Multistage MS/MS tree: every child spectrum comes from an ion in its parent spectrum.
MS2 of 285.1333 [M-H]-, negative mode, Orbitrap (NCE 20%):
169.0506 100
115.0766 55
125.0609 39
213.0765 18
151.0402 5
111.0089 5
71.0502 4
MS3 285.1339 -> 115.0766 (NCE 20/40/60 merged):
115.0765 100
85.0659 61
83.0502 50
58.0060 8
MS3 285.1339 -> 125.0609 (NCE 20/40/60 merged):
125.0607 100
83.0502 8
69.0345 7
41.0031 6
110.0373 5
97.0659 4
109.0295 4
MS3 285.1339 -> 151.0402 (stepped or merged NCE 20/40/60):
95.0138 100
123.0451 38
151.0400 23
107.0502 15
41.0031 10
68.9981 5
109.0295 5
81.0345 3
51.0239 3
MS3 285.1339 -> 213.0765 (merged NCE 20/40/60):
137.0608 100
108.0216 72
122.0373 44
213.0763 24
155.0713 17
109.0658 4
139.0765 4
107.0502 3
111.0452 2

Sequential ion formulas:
C14H21O6- -(C8H10O4)-> C6H11O2-
C14H21O6- -(C7H12O4)-> C7H9O2-
C14H21O6- -(C6H14O3)-> C8H7O3-
C14H21O6- -(C4H8O)-> C10H13O5-
Empirical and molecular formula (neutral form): C14H22O6
To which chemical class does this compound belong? Fatty Acyls / Fatty alcohols
What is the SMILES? CCC(C)(C(=O)CC1C(=O)OC(C)(O)C1C)C(=O)OC
Library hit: methyl 2-ethyl-4-[(3R,4R,5S)-5-hydroxy-4,5-dimethyl-2-oxooxolan-3-yl]-2-methyl-3-oxobutanoate
